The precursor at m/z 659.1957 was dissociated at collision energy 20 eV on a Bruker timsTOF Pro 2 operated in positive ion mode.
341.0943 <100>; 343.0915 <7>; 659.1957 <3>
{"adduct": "[2M+Na]+", "formula": "C16H18N2O3S", "rdbe": "9"}
